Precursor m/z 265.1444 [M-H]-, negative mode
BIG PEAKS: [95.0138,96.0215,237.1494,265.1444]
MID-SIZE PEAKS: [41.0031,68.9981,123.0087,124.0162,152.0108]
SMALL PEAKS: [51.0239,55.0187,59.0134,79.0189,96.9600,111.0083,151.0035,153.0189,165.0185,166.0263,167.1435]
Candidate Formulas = C15H22O4 (-0.5 ppm), C10H23ClN4O2 (+2.7 ppm), C8H22N6O2S (-3.1 ppm), C9H23N4O3P (+3.4 ppm), C12H23FO5 (-4.8 ppm); 7 CHNOPSFCl formulas within 5 ppm
Formula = C15H22O4
Smiles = CCCCCCCCCC1=C(O)C(=O)C=C(O)C1=O
Name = Homoembelin
Instrument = Orbitrap ID-X, MSn scans merged into one pseudo-MS2
Collision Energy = stepped or merged NCE 20/40/60
